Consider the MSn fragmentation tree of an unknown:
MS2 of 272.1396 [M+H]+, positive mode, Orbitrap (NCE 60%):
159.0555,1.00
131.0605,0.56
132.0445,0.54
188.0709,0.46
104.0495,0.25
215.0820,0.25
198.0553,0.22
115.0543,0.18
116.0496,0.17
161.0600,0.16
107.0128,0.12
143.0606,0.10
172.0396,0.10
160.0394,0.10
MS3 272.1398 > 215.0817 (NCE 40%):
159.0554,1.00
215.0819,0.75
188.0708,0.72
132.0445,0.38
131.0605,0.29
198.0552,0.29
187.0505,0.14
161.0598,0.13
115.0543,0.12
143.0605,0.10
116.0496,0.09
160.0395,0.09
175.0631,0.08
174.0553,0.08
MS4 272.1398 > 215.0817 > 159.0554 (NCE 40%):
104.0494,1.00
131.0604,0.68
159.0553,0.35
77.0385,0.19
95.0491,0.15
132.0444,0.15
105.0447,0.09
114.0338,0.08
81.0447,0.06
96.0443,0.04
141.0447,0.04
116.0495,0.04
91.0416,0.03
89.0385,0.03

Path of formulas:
C15H18N3O2+ -(C3H7N)-> C12H11N2O2+ -(C3H4O)-> C9H7N2O+
{"formula": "C15H17N3O2", "smiles": "c1cc2c(cc1-c1[nH]ncc1CNC1CC1)OCCO2"}
